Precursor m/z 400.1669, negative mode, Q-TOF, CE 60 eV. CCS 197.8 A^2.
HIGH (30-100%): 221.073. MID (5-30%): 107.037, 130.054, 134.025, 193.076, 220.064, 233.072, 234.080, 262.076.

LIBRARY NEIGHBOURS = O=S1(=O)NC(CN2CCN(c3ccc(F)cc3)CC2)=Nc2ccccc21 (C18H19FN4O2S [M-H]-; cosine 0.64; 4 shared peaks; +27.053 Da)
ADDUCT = [M-H]-
NEUTRAL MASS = 401.1739
CANDIDATE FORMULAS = C24H23N3O3 (+0.6 ppm), C18H37Cl2NS2 (-0.7 ppm), C13H25F6N3O4 (-1.9 ppm), C19H23F4N3O2 (+3.8 ppm), C16H30ClF2N3O2S (+6.6 ppm); 102 CHNOPSFCl formulas within 10 ppm
FORMULA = C24H23N3O3
PRECURSOR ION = C24H22N3O3-
FRAGMENTS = 234.080 C15H10N2O-; 233.072 C15H9N2O-; 221.073 C14H9N2O-; 220.064 C14H8N2O-; 107.037 C6H5NO-
SMILES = C(c1ccc(OC)cc1)c1nc2ccccc2n1CC(=O)Nc1ccccc1OC
NAME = N-(2-methoxyphenyl)-2-{2-[(4-methoxyphenyl)methyl]-1H-1,3-benzodiazol-1-yl}acetamide
